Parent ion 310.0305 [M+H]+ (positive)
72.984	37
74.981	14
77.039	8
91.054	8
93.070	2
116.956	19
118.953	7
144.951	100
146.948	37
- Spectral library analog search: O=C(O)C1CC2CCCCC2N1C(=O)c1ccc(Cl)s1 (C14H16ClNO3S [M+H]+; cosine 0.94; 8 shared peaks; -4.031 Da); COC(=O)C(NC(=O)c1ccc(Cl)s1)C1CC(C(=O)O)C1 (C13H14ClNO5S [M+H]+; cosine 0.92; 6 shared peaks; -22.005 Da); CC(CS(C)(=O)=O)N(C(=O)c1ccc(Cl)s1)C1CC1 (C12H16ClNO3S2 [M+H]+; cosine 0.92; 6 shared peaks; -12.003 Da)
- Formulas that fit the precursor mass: C8H15F3NO2PS2 (-0.5 ppm), C14H12ClNO3S (+1.9 ppm), C15H5ClFN5 (+4.8 ppm), C13H9F2N3S2 (+8.5 ppm), C13H9FNO5P (+9.7 ppm); 77 CHNOPSFCl formulas within 10 ppm
- Which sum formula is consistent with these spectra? C14H12ClNO3S
- Major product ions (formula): 144.951 C5H2ClOS+, 116.956 C4H2ClS+, 91.054 C7H7+, 77.039 C6H5+
- Putative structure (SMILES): c1(C(=O)Nc2cc(C)c(C)c(C(=O)O)c2)ccc(Cl)s1
- Identify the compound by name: 5-(5-chlorothiophene-2-amido)-2,3-dimethylbenzoic acid
- Which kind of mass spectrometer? Bruker timsTOF Pro 2
- CE: 60 eV
- Collision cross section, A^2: 172.8
